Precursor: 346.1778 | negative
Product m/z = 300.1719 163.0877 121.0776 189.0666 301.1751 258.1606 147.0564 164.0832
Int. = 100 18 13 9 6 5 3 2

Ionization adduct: [M+HCOO]-. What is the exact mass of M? 301.1790. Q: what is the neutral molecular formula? C17H23N3O2. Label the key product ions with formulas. 300.1719 C17H22N3O2-; 258.1606 C15H20N3O-; 189.0666 C10H9N2O2-; 163.0877 C9H11N2O-; 121.0776 C7H9N2-. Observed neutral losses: CH2O2 (formic acid from the adduct) to 300.1719. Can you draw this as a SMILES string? CC(=O)Nc1cccc(CNC(=O)NCC2CC=CCC2)c1. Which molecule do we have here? N-{3-[({[(cyclohex-3-en-1-yl)methyl]carbamoyl}amino)methyl]phenyl}acetamide. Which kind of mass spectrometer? Bruker timsTOF Pro 2. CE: stepped 20/40/60 eV. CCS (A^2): 184.1.
